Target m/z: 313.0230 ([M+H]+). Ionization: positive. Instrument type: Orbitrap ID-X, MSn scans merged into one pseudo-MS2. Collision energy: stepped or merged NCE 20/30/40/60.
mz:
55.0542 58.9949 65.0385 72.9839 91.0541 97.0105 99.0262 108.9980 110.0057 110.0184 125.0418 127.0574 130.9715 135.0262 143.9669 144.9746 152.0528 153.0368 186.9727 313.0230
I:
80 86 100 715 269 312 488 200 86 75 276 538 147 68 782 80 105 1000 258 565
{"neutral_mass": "312.0158", "candidate_formulas": "C13H13ClN2OS2 (-0.2 ppm), C10H8N4O6S (-2.3 ppm), C10H5F5N2O4 (-3.9 ppm), C15H14Cl2OS (+4.8 ppm), C21H6ClF (+4.9 ppm); 48 CHNOPSFCl formulas within 5 ppm", "formula": "C13H13ClN2OS2", "fragments": "153.0368 C8H9OS+, 143.9669 C5H3ClNS+, 127.0574 C7H11S+, 99.0262 C5H7S+, 97.0105 C5H5S+", "smiles": "CCc1c(C(=O)NN=Cc2ccc(Cl)s2)csc1C"}
